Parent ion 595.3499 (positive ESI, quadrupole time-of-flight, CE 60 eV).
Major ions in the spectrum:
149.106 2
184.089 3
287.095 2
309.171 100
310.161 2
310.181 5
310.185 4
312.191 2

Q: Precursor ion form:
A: [2M+Na]+
Q: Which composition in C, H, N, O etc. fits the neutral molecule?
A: C16H22N4O
Q: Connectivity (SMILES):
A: Cc1cccc2nc(CNC3(C(N)=O)CCCCC3)cn12
Q: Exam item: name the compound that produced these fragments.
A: 1-[({5-methylimidazo[1,2-a]pyridin-2-yl}methyl)amino]cyclohexane-1-carboxamide
